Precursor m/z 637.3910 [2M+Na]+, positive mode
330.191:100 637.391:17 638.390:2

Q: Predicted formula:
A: C15H25N5O2
Q: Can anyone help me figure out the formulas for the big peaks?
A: 330.191 C15H25N5NaO2+
Q: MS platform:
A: Bruker timsTOF Pro 2
Q: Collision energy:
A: 20 eV
Q: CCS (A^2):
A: 268.1
